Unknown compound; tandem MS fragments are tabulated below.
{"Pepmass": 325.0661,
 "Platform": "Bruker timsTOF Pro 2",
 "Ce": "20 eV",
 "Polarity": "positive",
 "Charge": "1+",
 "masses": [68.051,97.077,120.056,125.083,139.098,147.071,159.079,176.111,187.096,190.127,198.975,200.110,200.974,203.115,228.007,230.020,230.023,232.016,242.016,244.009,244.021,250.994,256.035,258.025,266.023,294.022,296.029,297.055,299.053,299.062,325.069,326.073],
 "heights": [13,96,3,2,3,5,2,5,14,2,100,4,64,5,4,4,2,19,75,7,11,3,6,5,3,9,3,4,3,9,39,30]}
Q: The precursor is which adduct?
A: [M+H]+
Q: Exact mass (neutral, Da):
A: 324.0586
Q: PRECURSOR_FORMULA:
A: C13H18BrN4O+
Q: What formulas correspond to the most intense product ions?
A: 294.022 C12H13BrN3O+, 242.016 C10H13BrNO+, 230.020 C9H13BrNO+, 198.975 C8H8BrO+, 120.056 C6H6N3+
Q: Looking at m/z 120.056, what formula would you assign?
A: C6H6N3+
Q: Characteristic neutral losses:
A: CH5N (methylamine) to 294.022
Q: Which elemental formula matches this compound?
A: C13H17BrN4O
Q: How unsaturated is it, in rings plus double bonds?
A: 7
Q: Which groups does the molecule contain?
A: methoxy; tertiary amine; benzene ring; aryl bromide
Q: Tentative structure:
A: COc1ccc(Br)c(CN(C)Cc2cn(C)nn2)c1
Q: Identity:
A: [(2-bromo-5-methoxyphenyl)methyl](methyl)[(1-methyl-1H-1,2,3-triazol-4-yl)methyl]amine
